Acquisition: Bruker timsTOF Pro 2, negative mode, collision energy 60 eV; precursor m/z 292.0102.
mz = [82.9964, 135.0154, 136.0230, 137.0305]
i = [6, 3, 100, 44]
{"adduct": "[M-H]-", "formula": "C13H11NO3S2", "fragments": "137.0305 C7H7NS-; 136.0230 C7H6NS-; 82.9964 C4H3S-", "smiles": "O=C(Nc1sc2c(c1C(=O)O)CCC2)c1ccsc1", "name": "2-(thiophene-3-amido)-4H,5H,6H-cyclopenta[b]thiophene-3-carboxylic acid"}
